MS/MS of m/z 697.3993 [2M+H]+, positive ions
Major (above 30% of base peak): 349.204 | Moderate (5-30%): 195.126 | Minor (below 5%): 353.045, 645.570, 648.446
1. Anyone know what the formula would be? C21H24N4O
2. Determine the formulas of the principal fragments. 349.204 C21H25N4O+; 195.126 C9H15N4O+
3. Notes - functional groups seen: urea; benzene ring; piperidine; imidazole
4. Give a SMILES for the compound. CC(NC(=O)N1CCC(c2c[nH]cn2)CC1)c1cccc2ccccc12
5. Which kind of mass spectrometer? Bruker timsTOF Pro 2
6. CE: 20 eV
7. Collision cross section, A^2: 260.2
